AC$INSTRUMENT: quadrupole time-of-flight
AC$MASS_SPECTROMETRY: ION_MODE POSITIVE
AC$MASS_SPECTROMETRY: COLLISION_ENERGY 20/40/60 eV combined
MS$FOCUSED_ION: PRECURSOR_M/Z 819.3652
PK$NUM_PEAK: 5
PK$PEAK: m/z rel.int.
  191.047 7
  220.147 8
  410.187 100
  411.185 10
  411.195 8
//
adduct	[2M+H]+
neutral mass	409.1784
formula	C18H27N5O4S
smiles	NC(=O)c1ccc(N2CCCCC2)c(NC(=O)C2CCN(S(N)(=O)=O)CC2)c1
